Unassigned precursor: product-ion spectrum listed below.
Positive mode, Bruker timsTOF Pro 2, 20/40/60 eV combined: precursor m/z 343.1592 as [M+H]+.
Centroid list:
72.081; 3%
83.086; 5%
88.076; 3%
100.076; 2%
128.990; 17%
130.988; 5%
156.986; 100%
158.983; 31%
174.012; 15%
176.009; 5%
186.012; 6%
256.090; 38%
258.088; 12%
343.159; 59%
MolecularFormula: C17H24ClFN2O2
Report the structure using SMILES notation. CC(C)CC(CNC(=O)c1cc(Cl)ccc1F)N1CCOCC1
Q: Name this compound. 5-chloro-2-fluoro-N-[4-methyl-2-(morpholin-4-yl)pentyl]benzamide
